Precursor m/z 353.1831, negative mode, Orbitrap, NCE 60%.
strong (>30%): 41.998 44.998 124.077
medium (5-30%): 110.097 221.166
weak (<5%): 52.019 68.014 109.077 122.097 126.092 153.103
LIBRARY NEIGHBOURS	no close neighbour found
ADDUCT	[M+HCOO]-
NEUTRAL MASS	308.1848
CANDIDATE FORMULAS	C15H24N4O3 (+0.2 ppm), C10H25ClN8O (+3.0 ppm), C12H25FN4O4 (-3.5 ppm), C14H28O7 (+4.5 ppm); 7 CHNOPSFCl formulas within 5 ppm
FORMULA	C15H24N4O3
PRECURSOR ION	C16H25N4O5-
DIAGNOSTIC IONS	41.998 = cyanate
RDBE	6
SMILES	CC(C)(C)n1cc(CNC(=O)NCC2CCC2)c(=O)[nH]c1=O
